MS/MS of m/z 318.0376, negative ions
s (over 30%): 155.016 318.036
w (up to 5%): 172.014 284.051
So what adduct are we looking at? [M-H]-
Possible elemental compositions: C14H13N3O2S2 (-0.1 ppm), C10H10FN3O8 (-1.0 ppm), C8H11Cl2N9O (-4.7 ppm); 38 CHNOPSFCl formulas within 5 ppm
Q: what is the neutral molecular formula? C14H13N3O2S2
Which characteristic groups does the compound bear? aniline nitrogen; sulfonamide; benzene ring
Proposed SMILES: Cc1ccc(S(=O)(=O)Nc2c(C)ccc3nsnc23)cc1
Instrument: Orbitrap ID-X
CE: NCE 20%
